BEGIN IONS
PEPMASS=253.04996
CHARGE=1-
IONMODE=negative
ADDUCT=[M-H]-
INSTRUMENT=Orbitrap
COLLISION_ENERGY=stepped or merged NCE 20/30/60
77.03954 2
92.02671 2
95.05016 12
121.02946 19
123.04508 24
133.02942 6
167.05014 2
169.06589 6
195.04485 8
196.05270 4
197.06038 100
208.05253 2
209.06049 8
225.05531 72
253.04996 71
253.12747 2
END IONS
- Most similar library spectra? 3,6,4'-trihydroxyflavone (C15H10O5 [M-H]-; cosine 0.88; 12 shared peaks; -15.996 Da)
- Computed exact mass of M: 254.0579
- Formulas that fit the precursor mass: C9H11N4O3P (+1.4 ppm), C13H12F2OS (-1.8 ppm), C15H10O4 (-2.6 ppm), C8H7FN6O3 (+3.4 ppm); 15 CHNOPSFCl formulas within 5 ppm
- Formula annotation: C15H10O4
- Any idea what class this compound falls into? Flavonoids / Flavones
- Give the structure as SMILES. O=c1c(O)c(-c2ccc(O)cc2)oc2ccccc12
- Which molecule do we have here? 3,4'-DIHYDROXYFLAVONE
